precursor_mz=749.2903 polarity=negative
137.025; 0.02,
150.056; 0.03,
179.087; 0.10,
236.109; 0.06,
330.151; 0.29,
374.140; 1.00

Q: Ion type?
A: [2M-H]-
Q: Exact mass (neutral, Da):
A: 375.1482
Q: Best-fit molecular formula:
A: C20H22FNO5
Q: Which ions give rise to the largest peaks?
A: 374.140 C20H21FNO5-; 330.151 C19H21FNO3-; 179.087 C11H12FO-
Q: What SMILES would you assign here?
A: Cc1oc(CN(C)C(=O)C2(c3ccc(F)cc3)CCOCC2)cc1C(=O)O
Q: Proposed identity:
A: 5-({1-[4-(4-fluorophenyl)oxan-4-yl]-N-methylformamido}methyl)-2-methylfuran-3-carboxylic acid
Q: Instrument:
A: Bruker timsTOF Pro 2
Q: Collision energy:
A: 20/40/60 eV combined
Q: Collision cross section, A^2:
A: 269.5
